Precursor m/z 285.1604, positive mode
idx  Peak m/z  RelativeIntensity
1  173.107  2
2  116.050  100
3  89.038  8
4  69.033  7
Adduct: [M+H]+
Neutral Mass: 284.1525
Formula: C17H20N2O2
Smiles: CC1OCCC1C(=O)N(Cc1ccc(C#N)cc1)C1CC1
Instrument: Bruker timsTOF Pro 2
Collision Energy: 40 eV
Ccs: 169.7
